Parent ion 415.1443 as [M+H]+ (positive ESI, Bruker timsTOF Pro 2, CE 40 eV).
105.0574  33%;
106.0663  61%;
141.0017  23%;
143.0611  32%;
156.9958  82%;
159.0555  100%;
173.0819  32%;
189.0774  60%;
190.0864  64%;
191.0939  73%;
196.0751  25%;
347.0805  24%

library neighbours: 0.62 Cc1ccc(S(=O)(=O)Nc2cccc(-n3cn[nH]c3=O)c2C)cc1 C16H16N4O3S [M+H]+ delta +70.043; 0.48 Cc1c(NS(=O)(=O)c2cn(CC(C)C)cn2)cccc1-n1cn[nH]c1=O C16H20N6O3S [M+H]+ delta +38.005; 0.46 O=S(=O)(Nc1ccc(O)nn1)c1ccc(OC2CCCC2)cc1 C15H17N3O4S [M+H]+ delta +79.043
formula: C20H22N4O4S
fragments: 347.0805 C15H15N4O4S+, 191.0939 C9H11N4O+, 189.0774 C9H9N4O+, 173.0819 C9H9N4+, 159.0555 C9H7N2O+, 156.9958 C6H5O3S+, 106.0663 C7H8N+, 105.0574 C7H7N+
smiles: Cc1c(NS(=O)(=O)c2ccc(OC3CCCC3)cc2)cccc1-n1cn[nH]c1=O
